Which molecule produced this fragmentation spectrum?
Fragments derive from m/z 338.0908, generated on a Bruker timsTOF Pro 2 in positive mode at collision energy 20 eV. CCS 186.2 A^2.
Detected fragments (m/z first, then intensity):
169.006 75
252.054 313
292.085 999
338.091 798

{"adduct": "[M+H]+", "formula": "C15H16ClN3O4", "smiles": "n1(C(C)(C)C(=O)O)cc(NC(=O)c2ccc(Cl)c(OC)c2)cn1", "name": "2-[4-(4-chloro-3-methoxybenzamido)-1H-pyrazol-1-yl]-2-methylpropanoic acid"}
